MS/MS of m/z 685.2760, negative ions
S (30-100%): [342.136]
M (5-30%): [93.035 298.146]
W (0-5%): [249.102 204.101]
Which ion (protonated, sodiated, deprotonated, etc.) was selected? [2M-H]-
MolecularFormula: C19H21NO5
Ion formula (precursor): C38H41N2O10-
Peak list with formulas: 342.136 C19H20NO5-, 298.146 C18H20NO3-, 93.035 C6H5O-
What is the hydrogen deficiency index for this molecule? 10
Top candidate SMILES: Cc1oc(C(=O)N2CCC(C)(C(=O)O)C2)cc1COc1ccccc1
Instrument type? Bruker timsTOF Pro 2
Collision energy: stepped 20/40/60 eV
CCS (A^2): 255.6
